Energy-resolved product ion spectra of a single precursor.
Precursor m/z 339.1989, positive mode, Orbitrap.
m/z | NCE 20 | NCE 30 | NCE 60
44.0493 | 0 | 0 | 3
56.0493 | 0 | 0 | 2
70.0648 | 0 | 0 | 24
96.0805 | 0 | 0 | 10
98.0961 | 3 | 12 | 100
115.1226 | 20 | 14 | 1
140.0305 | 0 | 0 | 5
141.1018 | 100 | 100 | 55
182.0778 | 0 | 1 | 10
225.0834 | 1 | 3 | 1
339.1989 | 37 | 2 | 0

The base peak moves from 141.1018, C7H13N2O+, at the lowest energy to 98.0961, C6H12N+, at the highest.
ADDUCT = [M+H]+
FORMULA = C17H24F2N4O
SMILES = CN1CCCC1CNC(=O)NC1CCN(c2ccc(F)cc2F)C1
